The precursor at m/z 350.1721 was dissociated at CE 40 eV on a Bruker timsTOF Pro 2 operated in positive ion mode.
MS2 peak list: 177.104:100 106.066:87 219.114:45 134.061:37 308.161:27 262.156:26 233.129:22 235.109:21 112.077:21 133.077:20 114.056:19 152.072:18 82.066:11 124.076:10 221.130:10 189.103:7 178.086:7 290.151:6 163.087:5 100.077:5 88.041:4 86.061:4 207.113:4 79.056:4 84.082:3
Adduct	[M+H]+
Formula	C17H23N3O5
Smiles	c1(CC)ccnc(C(=O)N2CCOC(CN(CC(=O)O)C(C)=O)C2)c1
